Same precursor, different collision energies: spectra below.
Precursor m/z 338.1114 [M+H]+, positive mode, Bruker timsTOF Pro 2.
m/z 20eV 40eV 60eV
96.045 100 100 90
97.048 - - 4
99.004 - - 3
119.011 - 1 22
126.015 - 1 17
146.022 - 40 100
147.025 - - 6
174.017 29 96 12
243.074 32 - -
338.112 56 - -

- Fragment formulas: 243.074 C11H10F3N2O+, 174.017 C7H3F3NO+, 146.022 C6H3F3N+, 126.015 C6H2F2N+
- Predicted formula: C16H14F3N3O2
- Proposed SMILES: C(F)(F)(F)c1cnccc1C(=O)N1CCC(Oc2ccncc2)C1
